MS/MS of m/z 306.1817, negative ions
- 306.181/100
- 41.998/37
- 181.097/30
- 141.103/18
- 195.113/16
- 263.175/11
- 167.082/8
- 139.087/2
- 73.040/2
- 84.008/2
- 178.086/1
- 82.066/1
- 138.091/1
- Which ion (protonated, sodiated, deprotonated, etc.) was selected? [M-H]-
- Which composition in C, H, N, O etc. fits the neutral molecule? C16H25N3O3
- Functional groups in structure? amide, imide, urea
- SMILES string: C1(=O)N(CC(=O)NC2CCCC2)C(=O)NC12CCCCC2C
- Instrument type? Orbitrap ID-X, MSn scans merged into one pseudo-MS2
- Collision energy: merged NCE 20/40/45/60
